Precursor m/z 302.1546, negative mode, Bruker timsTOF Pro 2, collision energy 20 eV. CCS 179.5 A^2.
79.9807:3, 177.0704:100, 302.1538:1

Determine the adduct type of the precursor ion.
[M-H]-
Which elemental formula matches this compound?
C13H25N3O3S
Assigned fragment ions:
177.0704 C6H13N2O2S-, 79.9807 H2NO2S-
SMILES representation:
C=CCC(CC)NC(=O)N1CCC(CS(N)(=O)=O)CC1
